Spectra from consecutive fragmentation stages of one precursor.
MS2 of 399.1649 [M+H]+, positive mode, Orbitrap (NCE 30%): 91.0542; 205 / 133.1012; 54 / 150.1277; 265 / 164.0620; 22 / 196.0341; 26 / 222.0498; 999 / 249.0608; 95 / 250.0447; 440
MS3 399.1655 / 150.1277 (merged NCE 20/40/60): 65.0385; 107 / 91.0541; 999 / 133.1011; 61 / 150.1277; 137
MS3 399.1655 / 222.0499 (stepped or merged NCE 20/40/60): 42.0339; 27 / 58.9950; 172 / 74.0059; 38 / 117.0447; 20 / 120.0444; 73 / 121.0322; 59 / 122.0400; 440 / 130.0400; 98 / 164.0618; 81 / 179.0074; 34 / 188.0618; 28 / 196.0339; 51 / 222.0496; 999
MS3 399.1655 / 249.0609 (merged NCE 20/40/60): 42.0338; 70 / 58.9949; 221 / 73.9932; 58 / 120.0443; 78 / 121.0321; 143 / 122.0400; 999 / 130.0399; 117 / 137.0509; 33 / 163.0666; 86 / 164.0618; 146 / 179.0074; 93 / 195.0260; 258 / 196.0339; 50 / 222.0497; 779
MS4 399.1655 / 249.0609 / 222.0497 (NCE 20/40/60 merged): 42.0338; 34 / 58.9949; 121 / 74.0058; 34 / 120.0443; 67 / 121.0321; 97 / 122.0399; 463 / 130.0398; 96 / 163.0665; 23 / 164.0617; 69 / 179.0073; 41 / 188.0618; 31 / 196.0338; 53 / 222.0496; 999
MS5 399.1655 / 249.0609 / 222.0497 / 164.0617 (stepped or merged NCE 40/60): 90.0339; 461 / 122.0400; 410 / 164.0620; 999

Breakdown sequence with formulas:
C21H24FN4OS+, minus C11H8FN3OS gives C10H16N+
C21H24FN4OS+, minus C11H15NO gives C10H9FN3S+
C21H24FN4OS+, minus C10H14O gives C11H10FN4S+, minus CHN gives C10H9FN3S+, minus C2H2S gives C8H7FN3+
Question: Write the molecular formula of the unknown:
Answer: C21H23FN4OS
Question: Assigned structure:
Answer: c1(-c2ccccc2F)nc(SC(C)C(=O)NC(C)CCc2ccccc2)n[nH]1
